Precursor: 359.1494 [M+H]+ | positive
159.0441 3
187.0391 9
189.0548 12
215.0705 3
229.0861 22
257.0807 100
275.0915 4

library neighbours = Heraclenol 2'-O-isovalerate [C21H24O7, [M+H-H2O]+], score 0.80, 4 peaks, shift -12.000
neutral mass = 358.1416
formula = C20H22O6
groups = ester; methoxy; benzene ring
smiles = C=C1COC(c2c(OC)ccc3ccc(=O)oc23)C1OC(=O)CC(C)C
instrument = Orbitrap ID-X
collision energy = 20% (normalized)
